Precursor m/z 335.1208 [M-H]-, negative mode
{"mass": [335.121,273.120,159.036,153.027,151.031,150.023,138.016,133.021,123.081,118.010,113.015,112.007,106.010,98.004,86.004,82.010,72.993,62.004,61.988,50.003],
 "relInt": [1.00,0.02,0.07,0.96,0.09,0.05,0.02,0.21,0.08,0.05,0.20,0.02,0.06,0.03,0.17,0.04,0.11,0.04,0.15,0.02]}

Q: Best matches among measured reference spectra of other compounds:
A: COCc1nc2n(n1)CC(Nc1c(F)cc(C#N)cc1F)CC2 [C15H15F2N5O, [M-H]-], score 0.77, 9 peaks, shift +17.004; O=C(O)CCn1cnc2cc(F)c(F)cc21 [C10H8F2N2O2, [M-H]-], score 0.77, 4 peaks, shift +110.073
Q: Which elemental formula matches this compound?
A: C17H18F2N2O3
Q: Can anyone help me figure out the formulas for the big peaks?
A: 159.036 C9H4FN2-, 153.027 C7H3F2N2-, 133.021 C7H2FN2-, 123.081 C8H11O-, 118.010 C7HFN-, 113.015 C7HN2-, 106.010 C6HFN-, 72.993 C2HO3-
Q: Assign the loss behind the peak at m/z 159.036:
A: C8H13FO3
Q: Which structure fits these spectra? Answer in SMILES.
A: N#Cc1cc(F)c(N2CCC(C3CCC(C(=O)O)O3)CC2)c(F)c1
Q: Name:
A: (2R,5S)-5-[1-(4-cyano-2,6-difluorophenyl)piperidin-4-yl]oxolane-2-carboxylic acid
Q: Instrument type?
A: Orbitrap ID-X, MSn scans merged into one pseudo-MS2
Q: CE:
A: stepped or merged NCE 20/40/45/60
